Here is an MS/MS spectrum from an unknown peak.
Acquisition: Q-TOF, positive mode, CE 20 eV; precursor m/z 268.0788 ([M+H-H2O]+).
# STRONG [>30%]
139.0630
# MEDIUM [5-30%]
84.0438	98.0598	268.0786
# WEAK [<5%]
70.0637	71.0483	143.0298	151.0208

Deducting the [M+H-H2O]+ adduct from the precursor gives 268.0788 + 17.0033 = 285.0821 Da.
Taking C13H13F2NO4 from the 33 candidates at 10 ppm (+2.9 ppm error, RDBE 7).
Explaining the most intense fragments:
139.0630 C7H9NO2+, loss of C6H3F2O
98.0598 C5H8NO+, loss of C8H4F2O2
84.0438 C4H6NO+, loss of C9H6F2O2
70.0637 C4H8N+, loss of C9H4F2O3
Output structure O=C(COc1ccc(F)cc1F)NC1CC(C(=O)O)C1, formula C13H13F2NO4.
